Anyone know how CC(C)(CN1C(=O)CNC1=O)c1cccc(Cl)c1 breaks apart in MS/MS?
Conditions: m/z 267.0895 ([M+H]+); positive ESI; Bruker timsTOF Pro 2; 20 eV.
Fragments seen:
mz,intensity
98.060,3
101.035,100
113.035,3
125.016,17
155.082,89
167.062,7
267.090,11
Ion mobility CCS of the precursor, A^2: 156.5
